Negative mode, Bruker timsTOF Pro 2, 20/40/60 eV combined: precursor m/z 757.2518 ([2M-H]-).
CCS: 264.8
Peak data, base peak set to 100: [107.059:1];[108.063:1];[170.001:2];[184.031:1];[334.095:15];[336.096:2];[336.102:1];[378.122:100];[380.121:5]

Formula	C18H22ClN3O4
